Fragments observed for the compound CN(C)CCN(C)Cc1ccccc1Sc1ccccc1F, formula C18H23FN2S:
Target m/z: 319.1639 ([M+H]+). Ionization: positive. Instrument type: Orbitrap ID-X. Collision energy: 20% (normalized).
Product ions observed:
strong (>30%): 72.081 [C4H10N+] 274.106 [C16H17FNS+] 319.164 [C18H24FN2S+]
medium (5-30%): 217.049 [C13H10FS+]
weak (<5%): 215.033 [C13H8FS+]
